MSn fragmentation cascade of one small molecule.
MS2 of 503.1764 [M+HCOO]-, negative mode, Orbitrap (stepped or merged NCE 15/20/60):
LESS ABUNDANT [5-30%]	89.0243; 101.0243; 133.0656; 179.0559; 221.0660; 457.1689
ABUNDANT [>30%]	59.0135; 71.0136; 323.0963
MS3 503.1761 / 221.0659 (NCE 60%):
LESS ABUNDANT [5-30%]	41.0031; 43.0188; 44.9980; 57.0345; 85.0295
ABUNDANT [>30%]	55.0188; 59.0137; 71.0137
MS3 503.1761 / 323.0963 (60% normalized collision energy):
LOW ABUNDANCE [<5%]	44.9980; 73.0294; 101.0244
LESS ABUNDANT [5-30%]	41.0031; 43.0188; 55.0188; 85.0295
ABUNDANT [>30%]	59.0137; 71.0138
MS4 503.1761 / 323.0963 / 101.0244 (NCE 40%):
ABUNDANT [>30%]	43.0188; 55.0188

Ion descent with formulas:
C22H31O13-, minus C14H18O6 gives C8H13O7-
C22H31O13-, minus C10H12O3 gives C12H19O10-, minus C8H14O7 gives C4H5O3-
Q: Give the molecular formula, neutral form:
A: C21H30O11
Q: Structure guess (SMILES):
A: C=CCc1ccc(OC2OC(COC3OC(CO)C(O)C(O)C3O)C(O)C(O)C2O)cc1
